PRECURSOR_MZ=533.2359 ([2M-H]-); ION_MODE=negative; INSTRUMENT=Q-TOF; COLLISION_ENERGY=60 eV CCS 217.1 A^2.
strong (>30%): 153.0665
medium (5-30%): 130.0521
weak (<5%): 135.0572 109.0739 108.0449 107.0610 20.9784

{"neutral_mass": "267.1219", "formula": "C12H17N3O4", "precursor_ion": "C24H33N6O8-", "smiles": "C1COCC(C(=O)O)N1C(=O)CCc1cnn(C)c1"}
